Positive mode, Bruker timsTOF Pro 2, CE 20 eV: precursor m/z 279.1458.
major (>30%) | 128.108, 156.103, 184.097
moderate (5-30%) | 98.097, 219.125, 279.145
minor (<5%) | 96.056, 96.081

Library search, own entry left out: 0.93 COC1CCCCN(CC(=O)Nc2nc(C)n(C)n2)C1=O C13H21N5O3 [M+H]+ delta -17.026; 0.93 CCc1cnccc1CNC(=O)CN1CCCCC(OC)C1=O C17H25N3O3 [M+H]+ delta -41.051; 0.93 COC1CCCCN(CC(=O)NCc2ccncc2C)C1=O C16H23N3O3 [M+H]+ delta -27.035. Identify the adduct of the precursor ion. [M+H]+. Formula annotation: C13H18N4O3. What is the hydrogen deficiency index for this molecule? 7. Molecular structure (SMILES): COC1CCCCN(CC(=O)Nc2cncnc2)C1=O.
